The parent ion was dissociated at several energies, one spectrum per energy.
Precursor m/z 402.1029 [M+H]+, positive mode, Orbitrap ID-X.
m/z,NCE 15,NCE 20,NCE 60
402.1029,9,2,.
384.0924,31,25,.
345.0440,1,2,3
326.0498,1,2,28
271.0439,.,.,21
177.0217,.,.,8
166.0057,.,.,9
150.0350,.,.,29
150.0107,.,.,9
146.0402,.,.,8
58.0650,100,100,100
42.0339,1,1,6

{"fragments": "384.0924 C20H16ClFN3O2+, 326.0498 C17H10ClFN3O+, 271.0439 C15H9ClFN2+, 58.0650 C3H8N+", "formula": "C20H17ClFN3O3", "smiles": "O=C(NC(C)CO)c1cc(-c2ccc(Cl)cc2)nn(-c2cccc(F)c2)c1=O"}
